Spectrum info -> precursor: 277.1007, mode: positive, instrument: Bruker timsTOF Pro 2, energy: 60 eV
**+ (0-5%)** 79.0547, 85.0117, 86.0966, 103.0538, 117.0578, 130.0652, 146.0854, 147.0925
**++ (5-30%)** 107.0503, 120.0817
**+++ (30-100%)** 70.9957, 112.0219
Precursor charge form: [M+H]+. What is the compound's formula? C14H16N2O2S. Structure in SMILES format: c1cc(CN(C)Cc2cnc(C)s2)ccc1C(=O)O. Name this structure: 4-({methyl[(2-methyl-1,3-thiazol-5-yl)methyl]amino}methyl)benzoic acid.
